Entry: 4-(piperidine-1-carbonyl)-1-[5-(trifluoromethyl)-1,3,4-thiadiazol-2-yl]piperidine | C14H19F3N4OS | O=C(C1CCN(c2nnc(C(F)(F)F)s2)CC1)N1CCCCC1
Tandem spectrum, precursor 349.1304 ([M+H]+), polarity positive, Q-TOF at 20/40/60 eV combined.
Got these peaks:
s 30-100%: [264.043 [C9H9F3N3OS+]; 349.132 [C14H20F3N4OS+]]
m 5-30%: [86.097 [C5H12N+]; 94.066 [C6H8N+]; 182.000 [C4H3F3N3S+]; 208.016 [C6H5F3N3S+]; 236.048 [C8H9F3N3S+]; 246.032 [C9H7F3N3S+]]
w 0-5%: [206.000 [C6H3F3N3S+]]
CCS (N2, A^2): 174.6
